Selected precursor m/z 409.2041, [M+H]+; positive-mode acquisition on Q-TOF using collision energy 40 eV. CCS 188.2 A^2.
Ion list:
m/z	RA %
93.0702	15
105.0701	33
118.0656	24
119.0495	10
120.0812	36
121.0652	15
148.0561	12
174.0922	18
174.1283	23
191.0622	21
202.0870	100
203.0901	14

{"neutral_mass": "408.1962", "precursor_ion": "C23H26FN4O2+", "fragments": "191.0622 C10H8FN2O+; 120.0812 C8H10N+; 119.0495 C8H7O+; 118.0656 C8H8N+; 105.0701 C8H9+; 93.0702 C7H9+", "formula": "C23H25FN4O2", "rdbe": "13", "groups": "amide, tertiary amine, benzene ring, pyrrolidine, aryl fluoride", "smiles": "O=C(CCc1nc(-c2ccc(F)cc2)no1)NCc1ccccc1CN1CCCC1"}
